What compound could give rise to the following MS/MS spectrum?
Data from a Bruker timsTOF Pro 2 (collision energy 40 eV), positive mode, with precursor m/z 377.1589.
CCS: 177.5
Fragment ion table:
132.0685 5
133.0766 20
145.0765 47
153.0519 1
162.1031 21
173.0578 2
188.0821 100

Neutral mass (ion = [M+H]+): 377.1589 - 1.0073 = 376.1516 Da.
Elemental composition C19H19F3N4O (+1.4 ppm, RDBE 11), picked from 105 formulas within 10 ppm.
Key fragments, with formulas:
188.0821 C10H10N3O+, loss of C9H10F3N
162.1031 C9H12N3+, loss of C10H8F3NO
145.0765 C9H9N2+, loss of C10H11F3N2O
132.0685 C8H8N2+, loss of C11H12F3N2O
Fragment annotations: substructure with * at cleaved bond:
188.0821 *C(=O)NCCc1cn2ccccc2n1
162.1031 *NCCc1cn2ccccc2n1
145.0765 *CCc1cn2ccccc2n1
132.0685 *Cc1cn2ccccc2n1
What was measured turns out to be CC(NC(=O)NCCc1cn2ccccc2n1)c1cccc(C(F)(F)F)c1, i.e. C19H19F3N4O.
